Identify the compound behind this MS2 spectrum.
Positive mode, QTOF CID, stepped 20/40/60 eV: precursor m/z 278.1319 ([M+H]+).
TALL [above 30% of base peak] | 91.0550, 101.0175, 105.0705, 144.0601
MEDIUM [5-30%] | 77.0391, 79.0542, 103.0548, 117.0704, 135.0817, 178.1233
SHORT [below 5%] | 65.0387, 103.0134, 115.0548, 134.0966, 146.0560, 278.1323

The [M+H]+ assignment implies a neutral mass of 278.1319 - 1.0073 = 277.1246 Da.
Taking C14H19N3OS from the 19 candidates at 10 ppm (-0.9 ppm error, RDBE 7).
Reading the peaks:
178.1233 C11H16NO+, loss of C3H4N2S
144.0601 C5H10N3S+, loss of C9H10O
135.0817 C9H11O+, loss of C5H9N3S
117.0704 C9H9+, loss of C5H11N3OS
105.0705 C8H9+, loss of C6H11N3OS
101.0175 C3H5N2S+, loss of C11H15NO
91.0550 C7H7+, loss of C7H13N3OS; benzyl/tropylium
Here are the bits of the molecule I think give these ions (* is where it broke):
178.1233 *CN(C)C(CCO)c1ccccc1
144.0601 *N(C)Cc1nnc(C)s1
135.0817 *C(CCO)c1ccccc1
117.0704 *CCC(*)c1ccccc1
Assigned: 3-{methyl[(5-methyl-1,3,4-thiadiazol-2-yl)methyl]amino}-3-phenylpropan-1-ol / C14H19N3OS / c1ccc(C(CCO)N(C)Cc2nnc(C)s2)cc1
Stereochemical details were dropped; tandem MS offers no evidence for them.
